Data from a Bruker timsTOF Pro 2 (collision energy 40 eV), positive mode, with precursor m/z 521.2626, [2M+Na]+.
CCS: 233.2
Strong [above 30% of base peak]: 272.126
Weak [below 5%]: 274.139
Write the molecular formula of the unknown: C14H19NO3
